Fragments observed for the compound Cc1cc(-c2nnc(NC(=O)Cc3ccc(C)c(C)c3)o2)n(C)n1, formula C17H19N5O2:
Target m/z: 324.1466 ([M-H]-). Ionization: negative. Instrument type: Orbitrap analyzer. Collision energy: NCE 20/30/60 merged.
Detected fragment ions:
{"ms2": {"324.1446": 36, "187.0862": 100, "178.0721": 38, "163.0613": 29, "145.0648": 6, "135.0666": 13, "106.0402": 9, "95.0606": 3, "82.0039": 2, "68.0009": 5, "54.0343": 3, "41.9980": 2, "41.0140": 16}}
